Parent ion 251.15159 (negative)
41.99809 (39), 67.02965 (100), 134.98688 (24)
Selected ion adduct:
[M-H]-
Molecular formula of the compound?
C12H20N4O2
Fragment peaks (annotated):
67.02965 C3H3N2-; 41.99809 CNO-
Rings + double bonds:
5
Which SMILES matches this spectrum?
O=C(NCCn1ccnc1)N1CCCC(CO)C1
Instrument:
Orbitrap ID-X
Energy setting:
NCE 30%
